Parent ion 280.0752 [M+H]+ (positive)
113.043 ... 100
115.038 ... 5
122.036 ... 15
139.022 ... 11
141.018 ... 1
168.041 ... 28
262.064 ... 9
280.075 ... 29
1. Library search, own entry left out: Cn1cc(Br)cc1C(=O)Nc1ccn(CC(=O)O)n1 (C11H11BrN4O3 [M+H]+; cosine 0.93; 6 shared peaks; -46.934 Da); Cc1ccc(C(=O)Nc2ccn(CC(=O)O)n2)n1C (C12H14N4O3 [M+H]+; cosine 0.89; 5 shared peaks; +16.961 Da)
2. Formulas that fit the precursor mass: C6H12F3N3O6 (+0.4 ppm), C12H13N3O3S (+0.6 ppm), C9H17ClF3NOS (+2.8 ppm), C15H9F4N (+2.9 ppm), C10H18NO4PS (-5.3 ppm); 41 CHNOPSFCl formulas within 10 ppm
3. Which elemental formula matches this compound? C12H13N3O3S
4. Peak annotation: 168.041 C6H6N3O3+, 122.036 C5H4N3O+, 113.043 C6H9S+
5. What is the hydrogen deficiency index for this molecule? 8
6. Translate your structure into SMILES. c1(C)cc(C)c(C(=O)Nc2ccn(CC(=O)O)n2)s1
7. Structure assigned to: 2-[3-(3,5-dimethylthiophene-2-amido)-1H-pyrazol-1-yl]acetic acid
8. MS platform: Bruker timsTOF Pro 2
9. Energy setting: 20 eV
10. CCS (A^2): 163.8
